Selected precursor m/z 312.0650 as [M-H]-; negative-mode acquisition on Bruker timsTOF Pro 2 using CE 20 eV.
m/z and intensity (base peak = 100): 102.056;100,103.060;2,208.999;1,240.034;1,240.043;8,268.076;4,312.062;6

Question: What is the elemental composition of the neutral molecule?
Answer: C14H16ClNO5
Question: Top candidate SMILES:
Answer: c1c(CC(=O)N(CC)CC(=O)O)cc2c(c1Cl)OCCO2
